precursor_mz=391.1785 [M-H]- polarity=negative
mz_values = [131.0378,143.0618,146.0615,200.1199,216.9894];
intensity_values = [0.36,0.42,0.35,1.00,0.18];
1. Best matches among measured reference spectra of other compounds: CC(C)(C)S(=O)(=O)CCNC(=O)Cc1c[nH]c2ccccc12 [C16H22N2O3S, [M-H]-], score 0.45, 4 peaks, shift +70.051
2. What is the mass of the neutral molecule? 392.1848
3. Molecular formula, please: C22H24N4O3
4. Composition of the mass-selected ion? C22H23N4O3-
5. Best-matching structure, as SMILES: COc1cccc(C(=O)NCC(=O)N2CCC(c3c[nH]c4ncccc34)CC2)c1
6. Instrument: Orbitrap ID-X
7. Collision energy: 60% (normalized)
